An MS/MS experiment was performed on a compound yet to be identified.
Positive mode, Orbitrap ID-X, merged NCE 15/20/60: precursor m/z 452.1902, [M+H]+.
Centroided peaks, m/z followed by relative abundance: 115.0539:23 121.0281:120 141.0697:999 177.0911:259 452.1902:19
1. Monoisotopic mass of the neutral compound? 451.1817
2. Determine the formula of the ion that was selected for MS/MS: C26H30NO4S+
3. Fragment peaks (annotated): 177.0911 C11H13O2+, 141.0697 C11H9+, 121.0281 C7H5O2+
4. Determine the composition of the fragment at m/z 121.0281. C7H5O2+
5. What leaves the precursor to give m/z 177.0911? C15H17NO2S
6. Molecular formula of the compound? C26H29NO4S
7. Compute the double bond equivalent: 13
8. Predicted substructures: amide, sulfone, benzene ring
9. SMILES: CC(C)COc1ccc(C(=O)N(Cc2cccc3ccccc23)C2CCS(=O)(=O)C2)cc1
